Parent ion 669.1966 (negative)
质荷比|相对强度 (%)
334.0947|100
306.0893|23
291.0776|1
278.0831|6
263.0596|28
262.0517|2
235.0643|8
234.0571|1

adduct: [2M-H]-
formula: C17H13N5O3
rdbe: 14
smiles: COc1ccc2occ(C(=O)Nc3cccc(-c4nnn[nH]4)c3)c2c1
instrument: Bruker timsTOF Pro 2
collision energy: 20/40/60 eV combined
ccs: 267.8
